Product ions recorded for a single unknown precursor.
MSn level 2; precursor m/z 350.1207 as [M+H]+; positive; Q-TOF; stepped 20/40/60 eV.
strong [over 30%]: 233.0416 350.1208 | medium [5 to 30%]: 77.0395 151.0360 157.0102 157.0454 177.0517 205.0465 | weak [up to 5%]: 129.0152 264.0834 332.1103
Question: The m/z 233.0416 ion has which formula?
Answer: C13H7F2O2+
Question: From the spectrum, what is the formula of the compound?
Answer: C18H17F2NO4
Question: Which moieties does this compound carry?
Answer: amide; alcohol; benzene ring; aryl fluoride
Question: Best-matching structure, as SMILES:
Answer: CN(C(=O)c1cc(F)c(Oc2ccccc2)c(F)c1)C1COCC1O
